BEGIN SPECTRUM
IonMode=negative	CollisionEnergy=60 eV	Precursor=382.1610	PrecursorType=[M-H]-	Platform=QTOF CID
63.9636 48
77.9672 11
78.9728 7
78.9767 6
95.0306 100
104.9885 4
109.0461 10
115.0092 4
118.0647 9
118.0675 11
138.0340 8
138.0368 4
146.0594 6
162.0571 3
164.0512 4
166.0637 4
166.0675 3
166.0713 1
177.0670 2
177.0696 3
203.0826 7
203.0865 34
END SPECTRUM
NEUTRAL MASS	383.1679
PRECURSOR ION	C18H25FN3O3S-
FRAGMENTS	146.0594 C9H8NO-, 118.0647 C8H8N-, 115.0092 C4H5NOS-, 104.9885 C2H3NO2S-, 95.0306 C6H4F-, 78.9728 HNO2S-, 77.9672 NO2S-, 63.9636 O2S-
FORMULA	C18H26FN3O3S
RDBE	7
GROUPS	amide; sulfonamide; benzene ring; piperidine; aryl fluoride
SMILES	CC1CCCN(S(=O)(=O)NC2CCN(C(=O)c3ccccc3F)CC2)C1
